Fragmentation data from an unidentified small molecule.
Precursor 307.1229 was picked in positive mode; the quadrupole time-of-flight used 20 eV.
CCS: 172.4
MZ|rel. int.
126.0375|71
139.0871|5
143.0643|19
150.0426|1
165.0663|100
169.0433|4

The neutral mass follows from [M+H]+ as 307.1229 - 1.0073 = 306.1156 Da.
Accurate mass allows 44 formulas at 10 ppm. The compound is C14H18N4O2S (+1.9 ppm, 8 rings plus double bonds).
MS2 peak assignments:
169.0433 C7H9N2OS+, loss of C7H10N2O
165.0663 C8H9N2O2+, loss of C6H10N2S
143.0643 C6H11N2S+, loss of C8H8N2O2
139.0871 C7H11N2O+, loss of C7H8N2OS
126.0375 C6H8NS+, loss of C8H11N3O2
Verdict: 1-(6-methoxy-2-methylpyridin-3-yl)-3-[1-(5-methyl-1,3-thiazol-2-yl)ethyl]urea, formula C14H18N4O2S, SMILES COc1ccc(NC(=O)NC(C)c2ncc(C)s2)c(C)n1.
